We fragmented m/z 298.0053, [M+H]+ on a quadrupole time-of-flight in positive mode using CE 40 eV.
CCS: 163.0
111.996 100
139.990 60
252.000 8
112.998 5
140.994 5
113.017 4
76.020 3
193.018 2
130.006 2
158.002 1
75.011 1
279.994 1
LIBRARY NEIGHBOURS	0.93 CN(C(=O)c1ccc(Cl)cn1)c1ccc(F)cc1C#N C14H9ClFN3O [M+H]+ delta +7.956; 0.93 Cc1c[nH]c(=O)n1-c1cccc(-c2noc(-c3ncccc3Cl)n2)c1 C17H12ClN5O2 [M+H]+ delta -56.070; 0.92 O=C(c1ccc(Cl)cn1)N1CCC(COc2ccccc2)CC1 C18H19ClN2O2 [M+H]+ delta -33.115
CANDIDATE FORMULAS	C9H2ClF2N7O (+0.9 ppm), C11H8ClN3O3S (+1.8 ppm), C9H10ClF2N3S2 (+2.5 ppm), C9H10ClFNO5P (+3.7 ppm), C10H13Cl2NO3S (-4.4 ppm); 58 CHNOPSFCl formulas within 10 ppm
FORMULA	C11H8ClN3O3S
FRAGMENTS	252.000 C10H7ClN3OS+; 139.990 C6H3ClNO+; 113.017 C4H5N2S+; 111.996 C5H3ClN+
GROUPS	carboxylic acid, amide, pyridine, thiazole, aryl chloride
SMILES	O=C(O)Cc1csc(NC(=O)c2ccc(Cl)cn2)n1
